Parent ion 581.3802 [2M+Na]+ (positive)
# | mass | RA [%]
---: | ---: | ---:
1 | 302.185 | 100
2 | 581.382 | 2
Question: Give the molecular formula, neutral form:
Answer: C15H25N3O2
Question: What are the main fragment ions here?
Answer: 302.185 C15H25N3NaO2+
Question: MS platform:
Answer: Bruker timsTOF Pro 2
Question: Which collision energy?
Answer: stepped 20/40/60 eV
Question: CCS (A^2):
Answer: 252.3
